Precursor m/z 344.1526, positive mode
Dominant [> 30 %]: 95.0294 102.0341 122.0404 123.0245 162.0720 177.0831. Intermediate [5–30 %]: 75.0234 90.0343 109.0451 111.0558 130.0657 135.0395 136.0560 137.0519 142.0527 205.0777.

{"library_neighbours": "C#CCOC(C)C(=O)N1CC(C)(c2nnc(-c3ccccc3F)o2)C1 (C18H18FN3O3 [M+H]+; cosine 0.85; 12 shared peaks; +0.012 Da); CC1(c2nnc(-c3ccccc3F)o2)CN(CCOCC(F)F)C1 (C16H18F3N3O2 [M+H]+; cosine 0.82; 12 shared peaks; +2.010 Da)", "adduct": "[M+H]+", "candidate_formulas": "C14H19F2N5O3 (-0.8 ppm), C17H18FN5O2 (+2.5 ppm), C12H25NO10 (-7.4 ppm), C12H27ClN3O4P (+7.4 ppm); 51 CHNOPSFCl formulas within 10 ppm", "formula": "C17H18FN5O2", "groups": "nitrile; urea; benzene ring; aryl fluoride", "smiles": "c1cccc(F)c1-c1nnc(C2(C)CN(C(=O)NCCCC#N)C2)o1", "instrument": "Bruker timsTOF Pro 2", "collision_energy": "60 eV", "ccs": "178.1"}
